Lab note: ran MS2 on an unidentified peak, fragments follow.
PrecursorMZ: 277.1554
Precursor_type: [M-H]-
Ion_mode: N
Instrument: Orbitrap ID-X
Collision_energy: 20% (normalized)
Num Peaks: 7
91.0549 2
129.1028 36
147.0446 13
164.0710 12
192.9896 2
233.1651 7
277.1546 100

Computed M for [M-H]-: 277.1554 + 1.0073 = 278.1627
The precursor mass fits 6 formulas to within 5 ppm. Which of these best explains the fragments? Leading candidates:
C15H22N2O3 -1.3 ppm, 97%
C10H23ClN6O +1.8 ppm, 69%
C9H23N6O2P +2.4 ppm, 53%
C8H19FN8O2 +4.2 ppm, 87%
Selected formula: C15H22N2O3 (error -1.3 ppm, RDBE 6).
Breaking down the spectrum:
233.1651 C14H21N2O-, loss of carbon dioxide (CO2)
164.0710 C9H10NO2-, loss of C6H11NO
147.0446 C9H7O2-, loss of C6H14N2O
129.1028 C6H13N2O-, loss of C9H8O2
So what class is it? Carboxylic acids and derivatives / Amino acids, peptides, and analogues
Final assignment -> H-leu-phe-oh, C15H22N2O3, CC(C)CC(N)C(=O)NC(Cc1ccccc1)C(=O)O
